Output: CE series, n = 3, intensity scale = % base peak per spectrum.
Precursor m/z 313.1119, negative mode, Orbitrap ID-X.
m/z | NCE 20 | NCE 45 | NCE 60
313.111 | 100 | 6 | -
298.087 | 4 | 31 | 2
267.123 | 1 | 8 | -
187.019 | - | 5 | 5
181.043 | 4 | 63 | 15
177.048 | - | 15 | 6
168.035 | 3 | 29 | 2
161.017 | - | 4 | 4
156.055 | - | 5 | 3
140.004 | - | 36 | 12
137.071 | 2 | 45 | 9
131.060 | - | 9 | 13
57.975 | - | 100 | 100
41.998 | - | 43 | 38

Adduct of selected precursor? [M-H]-. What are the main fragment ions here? 298.087 C15H14N4OS-, 181.043 C8H9N2OS-, 177.048 C9H9N2S-, 168.035 C7H8N2OS-, 140.004 C5H4N2OS-, 137.071 C7H9N2O-, 131.060 C8H7N2-, 41.998 CNO-. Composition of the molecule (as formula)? C16H18N4OS. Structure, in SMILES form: CCCc1cc(=O)nc(SCc2nc3ccccc3n2C)[nH]1.
